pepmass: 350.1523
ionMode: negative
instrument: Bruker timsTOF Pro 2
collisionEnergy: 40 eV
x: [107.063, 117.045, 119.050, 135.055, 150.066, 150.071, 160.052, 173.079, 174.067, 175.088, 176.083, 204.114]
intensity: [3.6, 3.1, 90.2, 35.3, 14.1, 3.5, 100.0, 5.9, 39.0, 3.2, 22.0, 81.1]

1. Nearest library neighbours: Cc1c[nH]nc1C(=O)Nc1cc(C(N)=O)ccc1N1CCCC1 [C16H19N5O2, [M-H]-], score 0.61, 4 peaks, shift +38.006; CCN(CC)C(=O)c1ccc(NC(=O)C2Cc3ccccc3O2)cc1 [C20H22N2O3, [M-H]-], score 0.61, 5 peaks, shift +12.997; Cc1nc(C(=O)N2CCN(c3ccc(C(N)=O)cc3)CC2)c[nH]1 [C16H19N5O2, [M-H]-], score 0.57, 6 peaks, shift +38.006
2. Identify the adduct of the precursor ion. [M-H]-
3. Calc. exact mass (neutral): 351.1583
4. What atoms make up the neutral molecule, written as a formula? C20H21N3O3
5. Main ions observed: 175.088 C10H11N2O-; 174.067 C9H8N3O-; 160.052 C8H6N3O-; 119.050 C8H7O-; 107.063 C6H7N2-
6. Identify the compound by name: N-[5-carbamoyl-2-(pyrrolidin-1-yl)phenyl]-2,3-dihydro-1-benzofuran-2-carboxamide
7. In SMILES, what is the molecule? NC(=O)c1ccc(N2CCCC2)c(NC(=O)C2Cc3ccccc3O2)c1
